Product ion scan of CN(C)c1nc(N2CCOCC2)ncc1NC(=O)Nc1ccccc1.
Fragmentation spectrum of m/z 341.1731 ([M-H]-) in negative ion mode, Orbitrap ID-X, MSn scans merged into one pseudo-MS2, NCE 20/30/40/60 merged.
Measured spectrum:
peaks <- data.frame(mz_array = c(41.998, 65.040, 92.050, 138.055, 153.078, 162.078, 176.094, 194.141, 222.136, 341.173),
  intensity_array = c(4, 3, 100, 5, 100, 3, 4, 2, 11, 2),
  ann = c("CNO-", NA, "C6H6N-", NA, NA, "C7H8N5-", "C8H10N5-", "C9H16N5-", "C10H16N5O-", "C17H21N6O2-"))
